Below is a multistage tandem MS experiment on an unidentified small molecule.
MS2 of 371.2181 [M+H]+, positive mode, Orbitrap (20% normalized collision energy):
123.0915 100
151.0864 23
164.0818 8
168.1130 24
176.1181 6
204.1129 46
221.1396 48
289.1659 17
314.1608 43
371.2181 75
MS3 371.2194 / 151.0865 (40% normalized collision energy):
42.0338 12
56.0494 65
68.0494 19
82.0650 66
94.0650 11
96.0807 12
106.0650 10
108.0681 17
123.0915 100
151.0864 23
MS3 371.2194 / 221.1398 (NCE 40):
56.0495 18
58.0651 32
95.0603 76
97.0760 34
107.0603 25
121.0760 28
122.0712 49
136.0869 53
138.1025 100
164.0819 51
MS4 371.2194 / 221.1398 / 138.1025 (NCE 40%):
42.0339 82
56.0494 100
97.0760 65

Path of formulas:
C19H27N6O2+, minus C11H16N4O gives C8H11N2O+
C19H27N6O2+, minus C8H10N2O gives C11H17N4O+, minus C4H5NO gives C7H12N3+
formula: C19H26N6O2
smiles: Cc1nn(C)c(C)c1CC(=O)NC1CC(=O)N(C2CC2)C1c1ccnn1C
